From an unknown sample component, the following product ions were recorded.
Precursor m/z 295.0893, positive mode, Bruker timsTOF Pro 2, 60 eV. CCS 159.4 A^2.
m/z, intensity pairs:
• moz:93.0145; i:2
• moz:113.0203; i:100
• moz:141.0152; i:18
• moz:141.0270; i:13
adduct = [M+H]+
formula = C14H12F2N2O3
rdbe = 9
groups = amide; imide; benzene ring; aryl fluoride
smiles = O=C1CC(N(C(=O)c2ccc(F)c(F)c2)C2CC2)C(=O)N1
